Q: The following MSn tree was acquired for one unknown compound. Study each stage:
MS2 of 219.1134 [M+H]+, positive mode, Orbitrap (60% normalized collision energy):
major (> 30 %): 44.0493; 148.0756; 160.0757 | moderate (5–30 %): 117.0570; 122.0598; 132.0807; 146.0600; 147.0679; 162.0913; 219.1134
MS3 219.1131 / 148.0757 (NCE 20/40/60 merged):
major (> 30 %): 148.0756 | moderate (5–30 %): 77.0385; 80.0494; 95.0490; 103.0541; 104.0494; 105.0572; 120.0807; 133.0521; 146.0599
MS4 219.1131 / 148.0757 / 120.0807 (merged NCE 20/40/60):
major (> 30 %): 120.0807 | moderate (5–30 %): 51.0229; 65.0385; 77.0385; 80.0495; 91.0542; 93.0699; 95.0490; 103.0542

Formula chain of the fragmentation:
C12H15N2O2+, minus C3H5NO gives C9H10NO+, minus CO gives C8H10N+
Q: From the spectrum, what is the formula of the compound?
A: C12H14N2O2
Q: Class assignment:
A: Lupin alkaloids
Q: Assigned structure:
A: O=CN1CC2CC(C1)c1cccc(=O)n1C2
Q: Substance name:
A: N-Formylcytisine
Q: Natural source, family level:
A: Fabaceae
